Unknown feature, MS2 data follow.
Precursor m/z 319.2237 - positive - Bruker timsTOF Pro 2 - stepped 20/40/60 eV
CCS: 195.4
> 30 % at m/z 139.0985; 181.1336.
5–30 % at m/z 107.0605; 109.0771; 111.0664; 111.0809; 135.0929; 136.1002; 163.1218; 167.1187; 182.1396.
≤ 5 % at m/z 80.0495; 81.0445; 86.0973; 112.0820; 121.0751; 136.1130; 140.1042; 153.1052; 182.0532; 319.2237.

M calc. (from [M+H]+): 319.2237 - 1.0073 = 318.2164 Da
Against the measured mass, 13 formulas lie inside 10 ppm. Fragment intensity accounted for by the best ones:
C16H26N6O -1.2 ppm, 92%
C13H27FN6O2 -4.8 ppm, 87%
C14H31N4O2P -6.4 ppm, 85%
The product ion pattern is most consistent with C16H26N6O (mass error -1.2 ppm, RDBE 7).
Main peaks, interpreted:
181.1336 C10H17N2O+, loss of C6H10N4
167.1187 C9H15N2O+, loss of C7H12N4
139.0985 C6H11N4+, loss of C10H16N2O
136.1002 C8H12N2+, loss of C8H15N4O
135.0929 C8H11N2+, loss of C8H16N4O
111.0809 C7H11O+, loss of C9H16N6
111.0664 C4H7N4+, loss of C12H20N2O
109.0771 C6H9N2+, loss of C10H18N4O
107.0605 C6H7N2+, loss of C10H20N4O
Parts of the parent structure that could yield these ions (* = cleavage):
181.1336 *C1CCCOC1c1cnn(CC)c1
167.1187 *CCCOC(*)c1cnn(CC)c1
139.0985 *CNCc1cnnn1CC
109.0771 *C(*)c1cnn(CC)c1
Best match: CCn1cc(C2OCCCC2CNCc2cnnn2CC)cn1 [C16H26N6O]
